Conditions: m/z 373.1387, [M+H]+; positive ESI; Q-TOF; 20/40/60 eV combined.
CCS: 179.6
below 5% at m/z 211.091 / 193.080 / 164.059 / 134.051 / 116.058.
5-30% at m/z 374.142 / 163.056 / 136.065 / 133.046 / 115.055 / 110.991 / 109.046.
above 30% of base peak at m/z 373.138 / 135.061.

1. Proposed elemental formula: C20H21FN2O2S
2. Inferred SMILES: O=C(c1ccsc1)N1CCCN(C(=O)C2(c3ccc(F)cc3)CC2)CC1
